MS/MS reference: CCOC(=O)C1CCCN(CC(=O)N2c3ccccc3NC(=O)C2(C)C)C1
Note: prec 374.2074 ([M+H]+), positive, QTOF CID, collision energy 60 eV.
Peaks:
170.1182 40
142.0869 100
127.0759 12
124.0764 6
99.0446 80
96.0815 6
81.0346 5
71.0501 6
